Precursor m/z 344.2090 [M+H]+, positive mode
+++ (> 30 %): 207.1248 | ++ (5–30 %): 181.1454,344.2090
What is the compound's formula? C18H25N5O2. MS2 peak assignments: 207.1248 C10H15N4O+, 181.1454 C9H17N4+. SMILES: c1ccc(OC)c(CNC(=O)NCCc2nnc3n2CCCCC3)c1. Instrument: Bruker timsTOF Pro 2. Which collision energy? 20 eV. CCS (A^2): 172.0.
